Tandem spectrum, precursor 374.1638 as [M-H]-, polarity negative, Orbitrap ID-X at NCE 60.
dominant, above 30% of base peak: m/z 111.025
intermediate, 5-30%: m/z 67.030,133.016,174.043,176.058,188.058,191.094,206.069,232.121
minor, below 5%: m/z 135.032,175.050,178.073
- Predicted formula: C18H22FN5O3
- What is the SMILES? CC(C)(C)n1ncc2c(=O)[nH]c(NCC(O)COc3ccc(F)cc3)nc21
